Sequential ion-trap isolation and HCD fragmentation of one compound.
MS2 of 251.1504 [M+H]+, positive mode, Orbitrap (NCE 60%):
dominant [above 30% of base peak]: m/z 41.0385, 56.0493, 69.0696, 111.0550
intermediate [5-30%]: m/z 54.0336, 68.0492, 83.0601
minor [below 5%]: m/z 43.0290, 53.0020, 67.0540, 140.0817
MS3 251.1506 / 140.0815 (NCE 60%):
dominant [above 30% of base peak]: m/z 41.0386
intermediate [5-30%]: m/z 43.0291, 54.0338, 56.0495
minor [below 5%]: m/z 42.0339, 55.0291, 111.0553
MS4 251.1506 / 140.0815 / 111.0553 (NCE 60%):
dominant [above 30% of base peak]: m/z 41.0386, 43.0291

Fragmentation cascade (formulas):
C12H19N4O2+, minus C6H9NO gives C6H10N3O+, minus CH3N gives C5H7N2O+
{"formula": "C12H18N4O2", "smiles": "C1CC1c1noc(CNC(=O)NC2CCCC2)n1"}
